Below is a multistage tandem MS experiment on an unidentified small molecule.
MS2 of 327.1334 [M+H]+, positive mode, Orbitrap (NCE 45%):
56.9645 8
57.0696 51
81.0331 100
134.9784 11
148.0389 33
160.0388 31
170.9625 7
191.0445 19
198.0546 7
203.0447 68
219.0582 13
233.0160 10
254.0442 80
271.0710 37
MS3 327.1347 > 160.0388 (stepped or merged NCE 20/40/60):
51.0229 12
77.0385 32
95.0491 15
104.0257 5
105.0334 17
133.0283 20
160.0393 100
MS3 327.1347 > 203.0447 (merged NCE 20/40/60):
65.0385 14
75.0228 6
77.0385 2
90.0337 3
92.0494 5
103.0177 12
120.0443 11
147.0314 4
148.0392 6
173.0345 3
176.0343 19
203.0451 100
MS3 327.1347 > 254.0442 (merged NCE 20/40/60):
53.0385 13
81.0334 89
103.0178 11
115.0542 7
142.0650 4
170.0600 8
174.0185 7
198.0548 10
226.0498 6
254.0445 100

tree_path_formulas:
C18H19N2O4+ -(C9H13NO2)-> C9H6NO2+
C18H19N2O4+ -(C8H12O)-> C10H7N2O3+
C18H19N2O4+ -(C4H11N)-> C14H8NO4+
Which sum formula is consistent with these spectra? C18H18N2O4. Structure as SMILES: CC(C)CNC(=O)c1ccc2c(c1)C(=O)N(Cc1ccco1)C2=O. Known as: 2-(2-furylmethyl)-N-isobutyl-1,3-dioxo-5-isoindolinecarboxamide.
